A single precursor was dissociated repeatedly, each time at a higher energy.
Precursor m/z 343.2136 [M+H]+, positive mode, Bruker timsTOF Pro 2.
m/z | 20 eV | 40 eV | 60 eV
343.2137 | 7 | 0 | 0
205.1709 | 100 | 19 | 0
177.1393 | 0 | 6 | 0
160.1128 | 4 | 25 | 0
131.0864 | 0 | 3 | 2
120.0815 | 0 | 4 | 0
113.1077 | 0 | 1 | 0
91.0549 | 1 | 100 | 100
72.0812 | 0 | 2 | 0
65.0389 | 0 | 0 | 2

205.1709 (C13H21N2+) is most intense at low collision energy but is overtaken by 91.0549 (C7H7+) at high collision energy.
Fragments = 205.1709 C13H21N2+, 160.1128 C11H14N+, 91.0549 C7H7+
Formula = C19H26N4O2
Name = 3-(1-benzylpyrrolidin-3-yl)-3-ethyl-1-[(3-methyl-1,2-oxazol-5-yl)methyl]urea
Smiles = CCN(C(=O)NCc1cc(C)no1)C1CCN(Cc2ccccc2)C1
